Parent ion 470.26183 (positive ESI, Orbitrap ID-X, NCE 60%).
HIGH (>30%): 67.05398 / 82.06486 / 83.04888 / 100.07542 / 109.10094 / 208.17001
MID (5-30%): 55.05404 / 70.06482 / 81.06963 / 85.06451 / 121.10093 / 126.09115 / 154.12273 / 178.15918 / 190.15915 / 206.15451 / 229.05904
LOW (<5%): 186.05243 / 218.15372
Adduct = [M+H]+
Formula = C24H34F3N3O3
Smiles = COC1COCCC1NC1CCC(C(=O)N2CCc3ncc(C(F)(F)F)cc3C2)(C(C)C)C1
